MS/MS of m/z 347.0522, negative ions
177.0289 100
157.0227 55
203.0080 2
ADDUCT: [M-H]-
FORMULA: C13H12ClF3N4O2
GROUPS: amide, pyridine, pyrazole, trifluoromethyl, aryl chloride
SMILES: c1(Cl)c(C)nn(CC(=O)Nc2cc(C(F)(F)F)c[nH]c2=O)c1C
INSTRUMENT: Bruker timsTOF Pro 2
COLLISION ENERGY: 40 eV
CCS: 175.8
